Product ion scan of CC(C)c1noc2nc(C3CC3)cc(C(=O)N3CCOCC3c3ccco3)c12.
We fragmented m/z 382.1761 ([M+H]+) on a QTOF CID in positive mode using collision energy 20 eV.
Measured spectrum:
m/z 203.070 / 4, 204.077 / 2 [C10H10N3O2+], 229.098 / 2 [C13H13N2O2+], 230.093 / 100 [C12H12N3O2+], 244.109 / 2 [C13H14N3O2+], 258.088 / 4 [C13H12N3O3+], 272.104 / 7 [C14H14N3O3+], 272.140 / 10 [C15H18N3O2+], 340.130 / 22 [C18H18N3O4+], 382.177 / 18 [C21H24N3O4+].
Ion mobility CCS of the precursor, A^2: 187.5
